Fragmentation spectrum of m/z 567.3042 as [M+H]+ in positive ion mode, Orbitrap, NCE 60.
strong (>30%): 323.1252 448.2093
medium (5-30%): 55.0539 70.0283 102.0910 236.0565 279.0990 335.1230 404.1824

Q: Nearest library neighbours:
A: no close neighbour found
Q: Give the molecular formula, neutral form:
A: C28H38N8O5
Q: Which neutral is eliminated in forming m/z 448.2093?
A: C5H13NO2
Q: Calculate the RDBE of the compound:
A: 14
Q: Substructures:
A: amide; urea; benzene ring; morpholine; pyrazole; pyrimidine
Q: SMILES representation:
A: CC1CN(C(=O)Nc2ccc(-c3nc(N4CCOCC4)c4cnn(CCCCCCC(=O)NO)c4n3)cc2)CCO1
Q: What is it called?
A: HDACs/mTOR Inhibitor 1
